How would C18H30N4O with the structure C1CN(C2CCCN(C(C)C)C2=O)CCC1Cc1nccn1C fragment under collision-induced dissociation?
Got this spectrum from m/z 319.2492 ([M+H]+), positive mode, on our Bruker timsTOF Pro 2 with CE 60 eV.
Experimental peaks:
LARGE (> 30 %): m/z 163.123, 96.069, 95.061, 109.076
MEDIUM (5–30 %): m/z 135.092, 70.066, 112.112, 133.077, 121.076, 136.113, 81.045, 134.084, 82.066, 120.069, 147.092
SMALL (≤ 5 %): m/z 148.099, 149.107, 67.055, 119.061, 80.049
CCS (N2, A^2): 175.9
